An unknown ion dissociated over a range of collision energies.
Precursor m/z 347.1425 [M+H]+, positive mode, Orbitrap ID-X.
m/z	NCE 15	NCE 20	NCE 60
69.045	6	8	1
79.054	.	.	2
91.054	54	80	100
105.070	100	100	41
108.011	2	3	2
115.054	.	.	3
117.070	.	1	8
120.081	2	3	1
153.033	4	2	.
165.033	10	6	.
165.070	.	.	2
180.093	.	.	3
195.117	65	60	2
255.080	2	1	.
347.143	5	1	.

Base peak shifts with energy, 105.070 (C8H9+) first, then 91.054 (C7H7+) at the top of the ramp.
FRAGMENTS	165.033 C4H9N2O3S+; 105.070 C8H9+; 91.054 C7H7+
FORMULA	C18H22N2O3S
SMILES	Cc1ccc(CNC(=O)CN(Cc2ccccc2)S(C)(=O)=O)cc1
